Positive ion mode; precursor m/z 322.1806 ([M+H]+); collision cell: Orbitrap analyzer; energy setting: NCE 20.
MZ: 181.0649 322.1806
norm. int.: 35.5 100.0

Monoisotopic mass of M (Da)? 321.1729
Q: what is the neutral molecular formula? C21H23NO2
Which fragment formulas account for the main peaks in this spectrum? 181.0649 C13H9O+
Rings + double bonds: 11
Assigned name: (3,5-Dimethylpiperidin-1-yl)(9H-xanthen-9-yl)methanone
What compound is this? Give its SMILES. CC1CC(C)CN(C(=O)C2c3ccccc3Oc3ccccc32)C1
